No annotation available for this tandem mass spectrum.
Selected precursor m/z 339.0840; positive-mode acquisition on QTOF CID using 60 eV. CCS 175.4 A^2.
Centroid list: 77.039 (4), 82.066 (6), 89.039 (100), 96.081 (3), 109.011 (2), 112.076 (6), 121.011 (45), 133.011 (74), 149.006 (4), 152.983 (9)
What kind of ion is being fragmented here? [M+H]+. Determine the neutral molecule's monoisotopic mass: 338.0759. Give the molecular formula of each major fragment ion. 152.983 C7H5S2+, 133.011 C8H5S+, 112.076 C6H10NO+, 82.066 C5H8N+, 77.039 C6H5+. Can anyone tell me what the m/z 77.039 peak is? C6H5+. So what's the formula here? C15H18N2O3S2. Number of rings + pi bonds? 8. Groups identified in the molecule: lactam; sulfonamide; benzene ring; thiophene. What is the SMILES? O=S(=O)(NCC1CCN(C)C(=O)C1)c1cc2ccccc2s1. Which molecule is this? N-[(1-methyl-2-oxopiperidin-4-yl)methyl]-1-benzothiophene-2-sulfonamide.
